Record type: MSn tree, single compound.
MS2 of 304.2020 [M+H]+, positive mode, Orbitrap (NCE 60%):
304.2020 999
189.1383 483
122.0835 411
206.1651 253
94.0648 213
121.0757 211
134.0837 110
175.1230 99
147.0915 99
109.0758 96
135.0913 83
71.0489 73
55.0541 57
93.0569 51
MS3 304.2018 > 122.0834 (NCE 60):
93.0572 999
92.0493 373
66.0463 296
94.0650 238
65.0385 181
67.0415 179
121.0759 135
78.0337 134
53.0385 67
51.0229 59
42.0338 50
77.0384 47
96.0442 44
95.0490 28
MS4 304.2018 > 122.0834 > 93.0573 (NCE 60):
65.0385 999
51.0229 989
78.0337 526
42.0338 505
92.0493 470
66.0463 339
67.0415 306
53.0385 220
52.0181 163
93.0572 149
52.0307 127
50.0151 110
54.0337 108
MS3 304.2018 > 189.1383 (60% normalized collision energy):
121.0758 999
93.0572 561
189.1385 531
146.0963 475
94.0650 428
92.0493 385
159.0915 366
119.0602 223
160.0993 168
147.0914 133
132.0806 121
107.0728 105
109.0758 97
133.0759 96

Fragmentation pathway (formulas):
C17H26N3O2+ -(C10H16NO2)-> C7H10N2+ -(CH3N)-> C6H7N+
C17H26N3O2+ -(C5H9NO2)-> C12H17N2+
Formula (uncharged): C17H25N3O2
Structure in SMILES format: Cc1cc(N2CCC(CNC(=O)C3CCOC3)CC2)ccn1
